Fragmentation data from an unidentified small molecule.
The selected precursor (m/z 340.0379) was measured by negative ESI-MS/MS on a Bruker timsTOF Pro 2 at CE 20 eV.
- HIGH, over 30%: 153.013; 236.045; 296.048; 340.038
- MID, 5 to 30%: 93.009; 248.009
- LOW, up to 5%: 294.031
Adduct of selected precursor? [M-H]-. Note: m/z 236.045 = C11H5F3N3-. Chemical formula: C14H10F3N3O2S. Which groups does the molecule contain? amide, thioether, benzene ring, pyrimidine, trifluoromethyl. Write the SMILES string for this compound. c1(C(F)(F)F)cccc(NC(=O)c2cnc3n(c2=O)CCS3)c1. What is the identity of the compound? 5-oxo-N-[3-(trifluoromethyl)phenyl]-2H,3H,5H-[1,3]thiazolo[3,2-a]pyrimidine-6-carboxamide.
